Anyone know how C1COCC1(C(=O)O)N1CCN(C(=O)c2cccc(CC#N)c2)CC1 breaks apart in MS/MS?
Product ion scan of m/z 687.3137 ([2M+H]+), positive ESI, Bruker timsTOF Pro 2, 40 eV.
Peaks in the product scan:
(344.161,1.00) C18H22N3O4+
(298.156,0.09) C17H20N3O2+
Collision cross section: 245.5
